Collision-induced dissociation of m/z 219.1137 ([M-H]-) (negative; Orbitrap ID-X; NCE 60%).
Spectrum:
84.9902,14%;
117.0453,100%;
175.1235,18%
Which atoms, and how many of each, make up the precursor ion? C12H15N2O2-. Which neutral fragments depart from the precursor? CO2 (carbon dioxide) to 175.1235. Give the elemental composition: C12H16N2O2. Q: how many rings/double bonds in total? 6. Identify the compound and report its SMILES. CC1CCCCN1c1cc(C(=O)O)ccn1.
